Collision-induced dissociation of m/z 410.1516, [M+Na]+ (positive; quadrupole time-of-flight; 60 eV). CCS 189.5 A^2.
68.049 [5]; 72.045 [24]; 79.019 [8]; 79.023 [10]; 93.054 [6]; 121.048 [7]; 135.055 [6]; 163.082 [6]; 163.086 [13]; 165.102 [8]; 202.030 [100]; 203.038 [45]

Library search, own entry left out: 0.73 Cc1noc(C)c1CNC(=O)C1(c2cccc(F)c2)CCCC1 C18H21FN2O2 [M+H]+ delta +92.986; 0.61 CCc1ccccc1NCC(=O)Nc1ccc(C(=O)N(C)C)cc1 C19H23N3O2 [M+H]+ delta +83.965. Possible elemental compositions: C20H25N3O3S (+1.9 ppm), C17H23F6NO2 (-2.4 ppm), C13H26FN3O9 (-7.6 ppm); 94 CHNOPSFCl formulas within 10 ppm. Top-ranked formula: C20H25N3O3S. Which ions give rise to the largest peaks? 203.038 C9H10NNaOS+; 202.030 C9H9NNaOS+; 163.086 C9H11N2O+; 79.019 C5H3O+; 72.045 C3H6NO+. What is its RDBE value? 10. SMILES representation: C1CCCN1C(=O)CCNC(=O)c1ccccc1SCc1c(C)noc1C.
